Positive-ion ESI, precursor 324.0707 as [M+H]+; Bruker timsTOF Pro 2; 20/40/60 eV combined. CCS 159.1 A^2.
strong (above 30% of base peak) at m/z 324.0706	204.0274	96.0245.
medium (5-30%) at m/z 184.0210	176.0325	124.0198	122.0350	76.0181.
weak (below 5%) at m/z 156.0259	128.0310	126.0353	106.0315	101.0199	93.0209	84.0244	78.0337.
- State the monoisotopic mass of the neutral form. 323.0630
- formula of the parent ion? C13H9F3N5O2+
- Main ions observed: 176.0325 C7H5F3NO+; 156.0259 C7H4F2NO+; 128.0310 C6H4F2N+; 76.0181 C5H2N+
- Looking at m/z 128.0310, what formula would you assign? C6H4F2N+
- For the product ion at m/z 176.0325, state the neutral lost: C6H4N4O
- Based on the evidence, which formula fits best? C13H8F3N5O2
- Equivalents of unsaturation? 11
- Functional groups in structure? pyridine; trifluoromethyl
- Suggested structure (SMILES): FC(F)(F)COc1ncccc1-c1nc(-c2cnccn2)no1
